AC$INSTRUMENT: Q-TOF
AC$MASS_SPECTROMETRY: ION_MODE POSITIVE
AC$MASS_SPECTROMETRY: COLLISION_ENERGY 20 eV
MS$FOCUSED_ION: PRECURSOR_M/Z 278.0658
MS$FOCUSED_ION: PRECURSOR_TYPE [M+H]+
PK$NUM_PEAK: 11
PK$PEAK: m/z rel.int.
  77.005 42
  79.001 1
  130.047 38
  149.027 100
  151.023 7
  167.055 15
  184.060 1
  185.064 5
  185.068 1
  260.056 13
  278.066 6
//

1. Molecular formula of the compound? C11H13F2NO3S
2. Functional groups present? amide, benzene ring, aryl fluoride
3. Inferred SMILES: c1(F)ccc(NC(=O)C(C)S(=O)(=O)CC)cc1F
